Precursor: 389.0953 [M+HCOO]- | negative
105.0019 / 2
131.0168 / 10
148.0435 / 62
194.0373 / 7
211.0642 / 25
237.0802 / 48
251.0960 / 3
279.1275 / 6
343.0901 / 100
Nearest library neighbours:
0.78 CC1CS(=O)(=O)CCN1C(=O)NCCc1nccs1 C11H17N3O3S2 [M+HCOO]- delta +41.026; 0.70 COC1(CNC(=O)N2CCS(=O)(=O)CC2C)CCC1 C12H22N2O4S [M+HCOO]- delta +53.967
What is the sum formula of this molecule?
C15H21ClN2O3S
Main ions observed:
343.0901 C15H20ClN2O3S-, 279.1275 C15H20ClN2O-, 211.0642 C10H12ClN2O-, 194.0373 C10H9ClNO-, 148.0435 C5H10NO2S-, 131.0168 C5H7O2S-
Any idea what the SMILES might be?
CC1CS(=O)(=O)CCN1C(=O)NCCCc1cccc(Cl)c1
MS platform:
Bruker timsTOF Pro 2
Collision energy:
20/40/60 eV combined
CCS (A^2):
191.2
